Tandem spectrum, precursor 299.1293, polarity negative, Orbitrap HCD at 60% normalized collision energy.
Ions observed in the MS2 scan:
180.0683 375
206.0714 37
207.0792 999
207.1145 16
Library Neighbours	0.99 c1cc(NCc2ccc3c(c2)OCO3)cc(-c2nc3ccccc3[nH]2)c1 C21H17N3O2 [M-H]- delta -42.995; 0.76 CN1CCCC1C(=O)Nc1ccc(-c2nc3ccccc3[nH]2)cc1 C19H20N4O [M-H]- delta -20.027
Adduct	[M-H]-
Formula	C19H16N4
Fragments	207.0792 C13H9N3-, 206.0714 C13H8N3-
Groups	aniline nitrogen; benzene ring; pyridine; imidazole
Smiles	c1cncc(CNc2cccc(-c3nc4ccccc4[nH]3)c2)c1
